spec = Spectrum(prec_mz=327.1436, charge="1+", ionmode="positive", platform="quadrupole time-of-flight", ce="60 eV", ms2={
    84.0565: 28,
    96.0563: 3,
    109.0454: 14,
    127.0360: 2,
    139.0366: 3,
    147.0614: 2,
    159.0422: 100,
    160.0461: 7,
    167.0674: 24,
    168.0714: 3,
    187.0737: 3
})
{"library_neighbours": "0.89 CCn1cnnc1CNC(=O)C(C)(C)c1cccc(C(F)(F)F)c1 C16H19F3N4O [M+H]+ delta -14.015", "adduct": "[M+H]+", "neutral_mass": "326.1354", "formula": "C15H17F3N4O", "fragments": "84.0565 C3H6N3+", "groups": "amide, benzene ring, trifluoromethyl", "smiles": "Cn1cnnc1CNC(=O)C(C)(C)c1cccc(C(F)(F)F)c1"}
